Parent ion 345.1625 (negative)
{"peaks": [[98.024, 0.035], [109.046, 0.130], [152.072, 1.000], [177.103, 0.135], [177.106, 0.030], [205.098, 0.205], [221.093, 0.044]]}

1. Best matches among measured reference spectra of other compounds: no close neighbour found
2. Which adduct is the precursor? [M-H]-
3. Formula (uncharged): C19H23FN2O3
4. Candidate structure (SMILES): CC(C(=O)NCCc1cccc(F)c1)N1C(=O)C2CCCCC2C1=O
5. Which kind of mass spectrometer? Bruker timsTOF Pro 2
6. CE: 40 eV
7. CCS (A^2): 182.2
